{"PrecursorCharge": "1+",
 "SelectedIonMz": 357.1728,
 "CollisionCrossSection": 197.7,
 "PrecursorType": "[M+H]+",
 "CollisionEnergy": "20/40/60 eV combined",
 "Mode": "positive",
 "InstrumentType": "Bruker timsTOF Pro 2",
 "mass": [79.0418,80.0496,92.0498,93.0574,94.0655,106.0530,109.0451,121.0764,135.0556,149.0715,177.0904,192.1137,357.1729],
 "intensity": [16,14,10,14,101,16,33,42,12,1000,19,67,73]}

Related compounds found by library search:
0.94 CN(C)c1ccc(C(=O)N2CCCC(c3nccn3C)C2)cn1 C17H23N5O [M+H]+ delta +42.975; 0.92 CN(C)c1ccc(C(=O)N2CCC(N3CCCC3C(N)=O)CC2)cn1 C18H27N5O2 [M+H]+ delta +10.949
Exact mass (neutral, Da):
356.1649
Formula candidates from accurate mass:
C18H28O5S (-0.6 ppm), C19H21FN4O2 (+1.9 ppm), C15H30Cl2N2O3 (+6.1 ppm); 63 CHNOPSFCl formulas within 10 ppm
What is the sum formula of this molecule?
C19H21FN4O2
Which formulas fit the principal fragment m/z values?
192.1137 C10H14N3O+, 121.0764 C7H9N2+, 109.0451 C7H6F+
double_bond_equivalents:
11
Notes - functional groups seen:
amide, lactam, benzene ring, pyridine, aryl fluoride
SMILES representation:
CN(C)c1ccc(C(=O)NC2CCN(Cc3ccc(F)cc3)C2=O)cn1
